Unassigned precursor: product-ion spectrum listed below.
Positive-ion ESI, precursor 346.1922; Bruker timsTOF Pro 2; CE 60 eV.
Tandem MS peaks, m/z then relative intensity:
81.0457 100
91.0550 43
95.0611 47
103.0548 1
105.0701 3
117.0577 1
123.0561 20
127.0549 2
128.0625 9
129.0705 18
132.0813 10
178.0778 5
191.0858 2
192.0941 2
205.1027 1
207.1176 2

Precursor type [M+H]+; M(neutral) = 346.1922 - 1.0073 = 345.1849 Da.
The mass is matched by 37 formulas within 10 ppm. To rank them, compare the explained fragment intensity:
C22H23N3O +2.3 ppm, 100%
C19H24FN3O2 -1.0 ppm, 99%
C12H21F2N9O +3.5 ppm, 99%
C19H27N3OS -7.4 ppm, 99%
Parsimony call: C22H23N3O (+2.3 ppm, RDBE 13) beats C19H24FN3O2, which covers the fragments equally but needs more heteroatom kinds.
MS2 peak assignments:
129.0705 C10H9+, loss of C12H15N3O
123.0561 C6H7N2O+, loss of C16H17N
95.0611 C5H7N2+, loss of C17H17NO
91.0550 C7H7+, loss of C15H17N3O; benzyl/tropylium
81.0457 C4H5N2+, loss of C18H19NO
Portions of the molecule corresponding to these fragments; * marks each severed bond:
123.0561 *C(=O)CCc1c[nH]cn1
95.0611 *CCc1c[nH]cn1
91.0550 *Cc1ccccc1
81.0457 *Cc1c[nH]cn1
Spectrum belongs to 1-(1-benzyl-1,2,3,4-tetrahydroisoquinolin-2-yl)-3-(1H-imidazol-4-yl)propan-1-one (C22H23N3O); structure given as O=C(CCc1c[nH]cn1)N1CCc2ccccc2C1Cc1ccccc1.
